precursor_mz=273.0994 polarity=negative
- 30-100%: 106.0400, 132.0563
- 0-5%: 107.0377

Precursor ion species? [M-H]-. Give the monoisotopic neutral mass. 274.1066. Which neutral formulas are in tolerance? C13H14N4O3 (+0.3 ppm), C8H14F4N4O2 (+5.1 ppm), C10H21ClF2N2S (-5.6 ppm); 26 CHNOPSFCl formulas within 10 ppm. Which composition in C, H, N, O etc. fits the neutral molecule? C13H14N4O3. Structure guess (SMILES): n1cc(C(=O)N2CCC(C(=O)O)C2)cc2c(C)[nH]nc12. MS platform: Bruker timsTOF Pro 2. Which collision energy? 60 eV. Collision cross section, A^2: 186.0.
